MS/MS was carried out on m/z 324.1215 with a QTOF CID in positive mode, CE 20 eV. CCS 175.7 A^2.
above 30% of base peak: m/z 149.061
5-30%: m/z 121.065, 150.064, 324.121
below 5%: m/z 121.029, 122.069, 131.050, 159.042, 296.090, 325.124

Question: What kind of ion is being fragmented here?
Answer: [M+H]+
Question: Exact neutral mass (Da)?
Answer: 323.1133
Question: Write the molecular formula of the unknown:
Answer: C17H16F3NO2
Question: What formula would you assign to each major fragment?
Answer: 296.090 C15H13F3NO2+, 149.061 C9H9O2+, 121.065 C8H9O+
Question: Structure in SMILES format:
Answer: CCOc1ccccc1C(=O)NCc1ccc(C(F)(F)F)cc1
